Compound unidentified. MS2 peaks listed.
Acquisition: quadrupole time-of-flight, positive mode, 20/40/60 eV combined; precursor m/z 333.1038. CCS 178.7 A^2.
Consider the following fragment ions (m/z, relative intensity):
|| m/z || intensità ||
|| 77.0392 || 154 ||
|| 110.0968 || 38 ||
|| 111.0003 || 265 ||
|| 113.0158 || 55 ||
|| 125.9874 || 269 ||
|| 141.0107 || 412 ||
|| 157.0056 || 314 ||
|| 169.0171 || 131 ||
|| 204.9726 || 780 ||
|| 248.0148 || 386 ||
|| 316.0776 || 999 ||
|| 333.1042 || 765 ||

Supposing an [M+H]+ ion, M works out to 333.1038 - 1.0073 = 332.0965 Da.
Formula: C14H21ClN2O3S, +1.2 ppm, RDBE 5 (one of 81 candidates at 10 ppm).
Breaking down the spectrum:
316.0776 C14H19ClNO3S+, loss of ammonia (H3N)
248.0148 C9H11ClNO3S+, loss of C5H11N
204.9726 C7H6ClO3S+, loss of C7H16N2
141.0107 C7H6ClO+, loss of C7H16N2O2S
125.9874 C6H3ClO+, loss of C8H19N2O2S
Solution: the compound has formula C14H21ClN2O3S and SMILES COc1ccc(S(=O)(=O)N2CCCC(C(C)N)C2)cc1Cl.
